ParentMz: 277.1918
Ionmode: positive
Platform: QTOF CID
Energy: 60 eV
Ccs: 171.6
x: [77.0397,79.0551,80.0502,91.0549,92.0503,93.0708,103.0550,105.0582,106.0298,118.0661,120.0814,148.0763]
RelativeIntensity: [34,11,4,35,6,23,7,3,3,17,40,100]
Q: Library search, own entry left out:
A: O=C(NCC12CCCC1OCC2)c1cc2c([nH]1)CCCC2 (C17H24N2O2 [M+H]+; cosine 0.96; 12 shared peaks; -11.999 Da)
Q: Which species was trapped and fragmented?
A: [M+H]+
Q: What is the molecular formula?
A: C16H24N2O2
Q: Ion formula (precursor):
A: C16H25N2O2+
Q: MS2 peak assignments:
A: 148.0763 C9H10NO+; 120.0814 C8H10N+; 118.0661 C8H8N+; 103.0550 C8H7+; 93.0708 C7H9+; 91.0549 C7H7+; 79.0551 C6H7+; 77.0397 C6H5+
Q: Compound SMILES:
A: CC(C)OC1CC(NC(=O)c2cc3c([nH]2)CCCC3)C1
